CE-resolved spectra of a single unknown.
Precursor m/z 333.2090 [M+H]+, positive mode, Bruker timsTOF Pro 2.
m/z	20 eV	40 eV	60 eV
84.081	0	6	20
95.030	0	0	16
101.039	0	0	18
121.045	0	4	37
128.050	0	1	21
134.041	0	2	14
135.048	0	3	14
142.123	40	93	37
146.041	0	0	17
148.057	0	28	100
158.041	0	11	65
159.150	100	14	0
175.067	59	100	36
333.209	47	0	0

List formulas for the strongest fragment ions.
175.067 C10H8FN2+; 159.150 C8H19N2O+; 158.041 C10H5FN+; 146.041 C9H5FN+; 142.123 C8H16NO+; 128.050 C9H6N+; 95.030 C6H4F+; 84.081 C5H10N+
What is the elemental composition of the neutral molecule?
C18H25FN4O
Structure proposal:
CC1CN(CCNCc2c[nH]nc2-c2ccc(F)cc2)CC(C)O1
Proposed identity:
[2-(2,6-dimethylmorpholin-4-yl)ethyl]({[3-(4-fluorophenyl)-1H-pyrazol-4-yl]methyl})amine
